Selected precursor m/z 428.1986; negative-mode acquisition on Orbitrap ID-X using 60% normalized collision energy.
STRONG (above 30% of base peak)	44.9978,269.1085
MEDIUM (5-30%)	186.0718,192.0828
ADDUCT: [M+HCOO]-
NEUTRAL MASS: 383.2009
PRECURSOR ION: C23H27FN3O4-
FRAGMENTS: 192.0828 C11H11FNO-; 186.0718 C12H9FN-
FORMULA: C22H26FN3O2
RDBE: 11
CLASS: Phenylpyridines
GROUPS: amide; benzene ring; pyridine; aryl fluoride
NAME: Losmapimod
SMILES: c1(-c2ccc(C(=O)NCC(C)(C)C)cn2)cc(C(=O)NC2CC2)cc(F)c1C
